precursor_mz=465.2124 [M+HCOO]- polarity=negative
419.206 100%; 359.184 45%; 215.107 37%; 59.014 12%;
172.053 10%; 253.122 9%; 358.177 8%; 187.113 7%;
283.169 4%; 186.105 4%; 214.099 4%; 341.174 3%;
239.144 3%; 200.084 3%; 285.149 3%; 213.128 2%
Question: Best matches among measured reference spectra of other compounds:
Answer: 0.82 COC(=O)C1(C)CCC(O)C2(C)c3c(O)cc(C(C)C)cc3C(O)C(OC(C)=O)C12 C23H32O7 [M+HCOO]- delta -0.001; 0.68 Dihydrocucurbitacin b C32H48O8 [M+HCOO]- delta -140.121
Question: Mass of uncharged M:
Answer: 420.2148
Question: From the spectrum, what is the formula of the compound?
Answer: C23H32O7
Question: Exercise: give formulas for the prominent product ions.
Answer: 419.206 C23H31O7-; 359.184 C21H27O5-; 215.107 C14H15O2-; 172.053 C11H8O2-; 59.014 C2H3O2-
Question: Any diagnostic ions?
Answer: 59.014 = acetate or sugar cross-ring ion
Question: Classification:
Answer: Lipids and lipid-like molecules > Prenol lipids > Diterpenoids
Question: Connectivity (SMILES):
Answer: COC(=O)C1(C)CCC(O)C2(C)c3cc(O)c(C(C)C)cc3C(O)C(OC(C)=O)C12
Question: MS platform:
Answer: Orbitrap ID-X
Question: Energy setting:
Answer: stepped or merged NCE 15/20/60
